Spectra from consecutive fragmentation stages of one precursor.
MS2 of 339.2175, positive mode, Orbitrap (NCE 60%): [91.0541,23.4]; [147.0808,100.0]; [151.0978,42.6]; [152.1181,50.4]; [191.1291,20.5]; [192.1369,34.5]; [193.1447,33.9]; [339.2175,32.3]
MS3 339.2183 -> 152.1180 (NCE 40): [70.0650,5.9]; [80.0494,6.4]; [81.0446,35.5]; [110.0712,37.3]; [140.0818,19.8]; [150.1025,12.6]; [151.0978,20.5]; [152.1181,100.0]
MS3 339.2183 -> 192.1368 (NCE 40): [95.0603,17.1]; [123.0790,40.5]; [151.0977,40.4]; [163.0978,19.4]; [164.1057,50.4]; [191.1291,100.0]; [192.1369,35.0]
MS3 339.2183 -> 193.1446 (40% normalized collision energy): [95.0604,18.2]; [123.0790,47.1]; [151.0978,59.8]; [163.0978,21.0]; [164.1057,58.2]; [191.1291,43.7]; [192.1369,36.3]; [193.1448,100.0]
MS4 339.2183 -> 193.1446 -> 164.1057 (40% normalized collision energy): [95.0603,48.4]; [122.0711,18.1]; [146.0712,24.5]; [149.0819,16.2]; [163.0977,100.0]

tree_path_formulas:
C20H27N4O+ -(C12H13NO)-> C8H14N3+
C20H27N4O+ -(C10H11O)-> C10H16N4+
C20H27N4O+ -(C10H10O)-> C10H17N4+ -(C2H5)-> C8H12N4+
Question: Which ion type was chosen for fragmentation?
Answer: [M+H]+
Question: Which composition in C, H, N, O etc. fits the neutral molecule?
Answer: C20H26N4O
Question: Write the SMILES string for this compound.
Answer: Cc1nc(N2CCCC2)nc(C)c1NC(=O)CCCc1ccccc1
